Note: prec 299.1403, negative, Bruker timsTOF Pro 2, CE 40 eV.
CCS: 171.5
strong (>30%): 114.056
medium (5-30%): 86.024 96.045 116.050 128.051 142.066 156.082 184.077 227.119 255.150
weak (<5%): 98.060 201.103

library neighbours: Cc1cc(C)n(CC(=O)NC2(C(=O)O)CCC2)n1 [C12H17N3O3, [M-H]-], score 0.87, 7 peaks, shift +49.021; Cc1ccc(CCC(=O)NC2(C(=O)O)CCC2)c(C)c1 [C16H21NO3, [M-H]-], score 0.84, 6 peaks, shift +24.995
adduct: [M-H]-
formula: C17H20N2O3
smiles: O=C(CCCc1c[nH]c2ccccc12)NC1(C(=O)O)CCC1
